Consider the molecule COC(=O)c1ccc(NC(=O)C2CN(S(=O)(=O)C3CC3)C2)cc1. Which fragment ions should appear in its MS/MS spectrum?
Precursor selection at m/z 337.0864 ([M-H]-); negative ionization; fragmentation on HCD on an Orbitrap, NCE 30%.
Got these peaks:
41.003 93
120.012 4
174.022 25
204.065 100
337.086 4
